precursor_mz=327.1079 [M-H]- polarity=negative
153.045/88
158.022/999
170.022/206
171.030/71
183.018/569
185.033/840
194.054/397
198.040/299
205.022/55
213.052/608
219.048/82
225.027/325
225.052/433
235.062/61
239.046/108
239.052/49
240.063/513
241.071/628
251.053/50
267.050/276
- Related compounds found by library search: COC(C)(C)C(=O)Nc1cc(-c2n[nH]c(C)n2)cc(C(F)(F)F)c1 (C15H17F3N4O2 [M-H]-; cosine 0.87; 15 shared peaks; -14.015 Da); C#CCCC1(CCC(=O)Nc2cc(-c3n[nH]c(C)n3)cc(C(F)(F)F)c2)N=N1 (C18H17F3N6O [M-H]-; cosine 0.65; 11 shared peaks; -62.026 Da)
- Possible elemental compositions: C14H15F3N4O2 (+1.4 ppm), C16H24O3S2 (-4.6 ppm), C11H24N2O5S2 (+7.7 ppm), C13H23Cl2FN2O2 (+9.5 ppm); 60 CHNOPSFCl formulas within 10 ppm
- Predicted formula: C14H15F3N4O2
- Annotated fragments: 267.050 C11H6F3N4O-, 241.071 C10H8F3N4-, 158.022 C7H3F3N-
- Structural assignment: FC(F)(F)c1cc(NC(=O)C(C)OC)cc(-c2n[nH]c(C)n2)c1
- Which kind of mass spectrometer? Bruker timsTOF Pro 2
- Collision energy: 60 eV
- Collision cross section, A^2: 181.3
